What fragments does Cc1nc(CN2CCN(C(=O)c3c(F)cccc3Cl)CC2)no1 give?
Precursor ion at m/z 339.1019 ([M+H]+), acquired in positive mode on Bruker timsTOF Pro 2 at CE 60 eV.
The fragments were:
m/z (Th),relative abundance,annotation
108.9844,5,C6H2Cl+
128.9906,30,C6H3ClF+
156.9856,100,C7H3ClFO+
CCS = 178.0
